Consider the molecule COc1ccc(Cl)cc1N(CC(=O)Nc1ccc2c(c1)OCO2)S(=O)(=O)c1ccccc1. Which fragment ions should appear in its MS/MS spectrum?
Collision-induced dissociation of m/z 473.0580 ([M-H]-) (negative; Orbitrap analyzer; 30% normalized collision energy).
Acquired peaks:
**Abundant, >30%** 141.0013 [C6H5O2S-]	276.0416	296.0143 [C13H11ClNO3S-]
**Less abundant, 5-30%** 233.0242	241.0166	261.0188
**Low abundance, <5%** 146.9384	190.9278	247.0397	248.0475	280.9913
